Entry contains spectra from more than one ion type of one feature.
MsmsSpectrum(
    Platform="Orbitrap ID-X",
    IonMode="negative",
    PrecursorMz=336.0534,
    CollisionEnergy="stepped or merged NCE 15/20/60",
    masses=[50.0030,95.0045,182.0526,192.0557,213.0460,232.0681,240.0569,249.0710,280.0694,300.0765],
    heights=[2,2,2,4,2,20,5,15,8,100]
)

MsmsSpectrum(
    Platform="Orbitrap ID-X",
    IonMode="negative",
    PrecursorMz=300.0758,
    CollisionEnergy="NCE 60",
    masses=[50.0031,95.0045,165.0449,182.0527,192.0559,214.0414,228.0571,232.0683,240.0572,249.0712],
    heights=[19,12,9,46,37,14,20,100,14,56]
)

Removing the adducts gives 301.0840 from 336.0534 as [M+Cl]-; 301.0831 from 300.0758 as [M-H]-.
Question: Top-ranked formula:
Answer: C13H11F4N3O
Question: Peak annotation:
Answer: from the [M-H]- precursor, 249.0712 C12H9F2N3O-; 240.0572 C13H7FN3O-; 232.0683 C12H8F2N3-; 228.0571 C12H7FN3O-; 192.0559 C12H6N3-
Question: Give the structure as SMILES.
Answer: C(F)(F)c1cc(Nc2ccc(OC(F)F)cc2)nc(C)n1
Question: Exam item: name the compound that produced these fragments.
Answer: N-[4-(difluoromethoxy)phenyl]-6-(difluoromethyl)-2-methylpyrimidin-4-amine
